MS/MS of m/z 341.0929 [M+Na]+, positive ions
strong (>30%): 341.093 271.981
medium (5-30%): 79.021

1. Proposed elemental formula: C16H18N2O3S
2. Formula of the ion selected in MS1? C16H18N2NaO3S+
3. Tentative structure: N1(S(=O)(=O)c2nc(C)oc2-c2ccccc2)CCCC2CC21
4. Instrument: Orbitrap ID-X
5. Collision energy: 20% (normalized)
